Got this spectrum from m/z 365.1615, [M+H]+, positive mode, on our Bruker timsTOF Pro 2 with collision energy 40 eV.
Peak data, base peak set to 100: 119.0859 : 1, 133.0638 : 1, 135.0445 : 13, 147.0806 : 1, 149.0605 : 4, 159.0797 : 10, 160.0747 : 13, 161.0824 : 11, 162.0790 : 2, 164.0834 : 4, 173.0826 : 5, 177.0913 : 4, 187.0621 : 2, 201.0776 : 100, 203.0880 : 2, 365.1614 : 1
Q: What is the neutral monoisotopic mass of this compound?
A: 364.1535
Q: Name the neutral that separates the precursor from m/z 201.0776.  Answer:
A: C10H12O2
Q: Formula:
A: C20H20N4O3
Q: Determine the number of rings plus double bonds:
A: 13
Q: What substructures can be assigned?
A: amide, benzene ring
Q: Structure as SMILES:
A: c1ccc2c(c1OCC(=O)Nc1ccc(-c3nnc[nH]3)cc1)OC(C)(C)C2
